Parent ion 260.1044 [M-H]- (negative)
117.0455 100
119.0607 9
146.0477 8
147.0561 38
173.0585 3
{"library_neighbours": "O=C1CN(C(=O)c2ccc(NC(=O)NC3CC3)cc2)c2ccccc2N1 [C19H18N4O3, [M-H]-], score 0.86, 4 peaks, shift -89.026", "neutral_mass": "261.1113", "formula": "C13H15N3O3", "rdbe": "8", "groups": "carboxylic acid, amide, pyridine, imidazole", "smiles": "CC(C)C(NC(=O)c1ccc2nccn2c1)C(=O)O", "instrument": "Bruker timsTOF Pro 2", "collision_energy": "40 eV", "ccs": "163.9"}
